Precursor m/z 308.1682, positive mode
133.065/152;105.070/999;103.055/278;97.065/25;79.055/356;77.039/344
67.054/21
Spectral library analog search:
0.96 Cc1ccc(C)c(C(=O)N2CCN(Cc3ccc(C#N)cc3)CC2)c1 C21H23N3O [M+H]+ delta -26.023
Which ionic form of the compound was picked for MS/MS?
[M+H]+
Possible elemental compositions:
C17H25NO2S (+1.1 ppm), C14H26FNO3S (-2.7 ppm), C13H21N7S (+9.8 ppm); 19 CHNOPSFCl formulas within 10 ppm
State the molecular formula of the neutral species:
C17H25NO2S
What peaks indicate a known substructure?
77.039 = phenyl
Does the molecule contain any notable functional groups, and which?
amide; thioether; benzene ring
What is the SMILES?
CCSC1(CNC(=O)c2c(C)cccc2C)CCOCC1
Instrument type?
Bruker timsTOF Pro 2
CE:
60 eV
Collision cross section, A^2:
173.6
